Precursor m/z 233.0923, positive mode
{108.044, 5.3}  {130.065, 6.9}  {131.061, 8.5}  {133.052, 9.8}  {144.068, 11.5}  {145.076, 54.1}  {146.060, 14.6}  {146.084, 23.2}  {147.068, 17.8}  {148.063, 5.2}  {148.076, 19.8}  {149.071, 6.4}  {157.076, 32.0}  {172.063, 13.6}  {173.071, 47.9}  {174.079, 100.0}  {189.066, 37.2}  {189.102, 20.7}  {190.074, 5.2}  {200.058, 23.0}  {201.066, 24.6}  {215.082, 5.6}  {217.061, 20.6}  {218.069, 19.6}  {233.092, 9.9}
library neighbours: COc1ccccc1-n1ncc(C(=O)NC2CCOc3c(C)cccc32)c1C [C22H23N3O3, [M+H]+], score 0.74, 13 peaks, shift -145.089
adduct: [M+H]+
formula: C12H12N2O3
rdbe: 8
smiles: COc1ccccc1-n1ncc(C(=O)O)c1C
instrument: Orbitrap ID-X
collision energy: 45% (normalized)
